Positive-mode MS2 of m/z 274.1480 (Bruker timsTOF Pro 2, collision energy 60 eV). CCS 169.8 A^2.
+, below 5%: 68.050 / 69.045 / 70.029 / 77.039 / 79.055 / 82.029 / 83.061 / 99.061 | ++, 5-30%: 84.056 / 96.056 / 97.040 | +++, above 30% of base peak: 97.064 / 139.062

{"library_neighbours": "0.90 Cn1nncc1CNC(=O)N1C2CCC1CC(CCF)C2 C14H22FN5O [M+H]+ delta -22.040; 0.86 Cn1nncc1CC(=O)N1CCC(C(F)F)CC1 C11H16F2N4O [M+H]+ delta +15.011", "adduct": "[M+H]+", "formula": "C11H17F2N5O", "precursor_ion": "C11H18F2N5O+", "smiles": "C1CC(F)(F)CCC1NC(=O)NCc1cnnn1C"}
